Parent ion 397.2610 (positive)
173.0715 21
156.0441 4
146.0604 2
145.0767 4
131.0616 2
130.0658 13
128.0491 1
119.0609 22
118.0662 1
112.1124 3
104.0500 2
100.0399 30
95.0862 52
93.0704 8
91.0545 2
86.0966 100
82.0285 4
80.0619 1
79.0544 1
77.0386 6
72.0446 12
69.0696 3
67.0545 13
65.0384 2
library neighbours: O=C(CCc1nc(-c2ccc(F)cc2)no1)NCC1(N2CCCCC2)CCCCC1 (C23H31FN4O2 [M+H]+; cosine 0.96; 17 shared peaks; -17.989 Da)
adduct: [M+H]+
formula: C23H32N4O2
diagnostic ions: 77.0386 = phenyl
groups: amide; tertiary amine; benzene ring; piperidine
smiles: O=C(CCc1nc(-c2ccccc2)no1)NCC1(N2CCCCC2)CCCCC1
instrument: Bruker timsTOF Pro 2
collision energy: 60 eV
ccs: 189.9
